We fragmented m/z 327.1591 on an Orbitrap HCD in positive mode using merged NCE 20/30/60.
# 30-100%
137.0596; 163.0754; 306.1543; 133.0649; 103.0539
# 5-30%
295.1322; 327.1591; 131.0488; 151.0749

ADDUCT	[M+H-2H2O]+
FORMULA	C20H26O6
PRECURSOR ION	C20H23O4+
FRAGMENTS	295.1322 C19H19O3+, 163.0754 C10H11O2+, 137.0596 C8H9O2+, 133.0649 C9H9O+, 103.0539 C8H7+
CLASS	Lignans, neolignans and related compounds / Dibenzylbutane lignans
SMILES	COc1cc(CC(CO)C(CO)Cc2ccc(O)c(OC)c2)ccc1O
NAME	Secoisolariciresinol
REPORTED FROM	Vitis vinifera, Taxus wallichiana and others
